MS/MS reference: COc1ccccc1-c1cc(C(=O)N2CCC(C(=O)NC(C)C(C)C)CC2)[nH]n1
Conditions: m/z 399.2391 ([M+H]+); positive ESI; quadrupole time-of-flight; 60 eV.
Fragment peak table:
mz,intensity,formula
201.0672,100,C11H9N2O2+
130.0423,41,C7H4N3+
115.0553,31,
186.0437,25,C10H6N2O2+
102.0473,12,
91.0550,5,C7H7+
145.0663,5,
146.0622,4,
158.0455,3,
112.0765,3,C6H10NO+
219.0771,3,
